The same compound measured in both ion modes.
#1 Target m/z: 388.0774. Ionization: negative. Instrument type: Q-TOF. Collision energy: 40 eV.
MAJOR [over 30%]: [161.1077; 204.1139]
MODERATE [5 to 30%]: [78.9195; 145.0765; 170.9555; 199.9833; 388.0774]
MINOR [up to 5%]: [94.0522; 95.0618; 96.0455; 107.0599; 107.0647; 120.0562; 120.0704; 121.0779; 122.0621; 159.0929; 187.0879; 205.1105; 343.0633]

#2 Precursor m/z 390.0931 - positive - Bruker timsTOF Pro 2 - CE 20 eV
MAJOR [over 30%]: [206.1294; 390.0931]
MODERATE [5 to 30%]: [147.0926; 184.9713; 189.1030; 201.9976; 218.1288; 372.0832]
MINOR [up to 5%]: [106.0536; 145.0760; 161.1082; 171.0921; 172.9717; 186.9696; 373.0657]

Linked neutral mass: 389.0847 from 388.0774 as [M-H]-, 389.0858 from 390.0931 as [M+H]+
What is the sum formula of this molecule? C17H20BrN5O. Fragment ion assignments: from the [M+H]+ precursor, 372.0832 C17H19BrN5+; 206.1294 C11H16N3O+; 189.1030 C11H13N2O+; 184.9713 C6H6BrN2+; 147.0926 C9H11N2+. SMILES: Cn1nccc1C12CCC(C1)C2C(=O)NCc1cc(Br)cnc1N.
